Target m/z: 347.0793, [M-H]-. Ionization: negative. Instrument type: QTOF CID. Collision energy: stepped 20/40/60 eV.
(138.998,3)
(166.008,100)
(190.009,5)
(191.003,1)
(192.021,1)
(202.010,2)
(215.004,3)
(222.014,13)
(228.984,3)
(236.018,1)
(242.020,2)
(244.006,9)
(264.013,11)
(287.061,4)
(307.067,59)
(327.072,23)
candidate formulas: C13H15F3N4O2S (-0.6 ppm), C9H18ClFN4O7 (+5.1 ppm), C13H20F4O2S2 (+7.2 ppm); 106 CHNOPSFCl formulas within 10 ppm
formula: C13H15F3N4O2S
fragments: 327.072 C13H13F2N4O2S-; 307.067 C13H12FN4O2S-; 287.061 C13H11N4O2S-; 215.004 C9H3N4OS-; 166.008 C6H4N3OS-
smiles: Cc1nsc2ncn(CC(=O)N(CC(F)(F)F)C(C)C)c(=O)c12
name: 2-{3-methyl-4-oxo-4H,5H-[1,2]thiazolo[5,4-d]pyrimidin-5-yl}-N-(propan-2-yl)-N-(2,2,2-trifluoroethyl)acetamide
